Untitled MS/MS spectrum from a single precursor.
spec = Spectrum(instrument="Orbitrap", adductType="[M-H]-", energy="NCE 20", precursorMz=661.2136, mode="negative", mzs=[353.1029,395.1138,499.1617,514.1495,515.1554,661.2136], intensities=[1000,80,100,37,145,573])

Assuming [M-H]-, subtracting the adduct gives 661.2136 + 1.0073 = 662.2209 Da for the neutral.
We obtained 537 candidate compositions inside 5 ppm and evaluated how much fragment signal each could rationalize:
C26H31FN10O10 0.0 ppm, 100%
C27H43N4O9PS2 0.0 ppm, 94%
C30H40ClN6O5PS +0.3 ppm, 100%
C32H38O15 -0.3 ppm, 100%
C22H36F2N6O15 +0.3 ppm, 94%
Tie-break: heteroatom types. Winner C32H38O15 (-0.3 ppm, RDBE 14); runner-up C26H31FN10O10 needs more element kinds.
Working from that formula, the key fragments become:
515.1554 C26H27O11-, loss of an anhydro-deoxyhexose (C6H10O4)
514.1495 C26H26O11-, loss of C6H11O4
499.1617 C26H27O10-, loss of an anhydrohexose (C6H10O5)
395.1138 C22H19O7-, loss of C10H18O8
353.1029 C20H17O6-, loss of C12H20O9
Cleavage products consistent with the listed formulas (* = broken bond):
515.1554 *Oc1c(-c2ccc(O)cc2)oc2c(CC=C(C)C)c(OC3OC(CO)C(O)C(O)C3O)cc(O)c2c1=O
514.1495 *Oc1c(-c2ccc(O)cc2)oc2c(CC=C(C)C)c(OC3OC(CO)C(O)C(O)C3O)cc(O)c2c1=O
353.1029 *Oc1cc(O)c2c(=O)c(O*)c(-c3ccc(O)cc3)oc2c1CC=C(C)C
NP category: Shikimates and Phenylpropanoids > Flavonoids
Genus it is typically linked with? Epimedium
Name: Epimedoside A; Formula: C32H38O15; SMILES: CC(C)=CCc1c(OC2OC(CO)C(O)C(O)C2O)cc(O)c2c(=O)c(OC3OC(C)C(O)C(O)C3O)c(-c3ccc(O)cc3)oc12
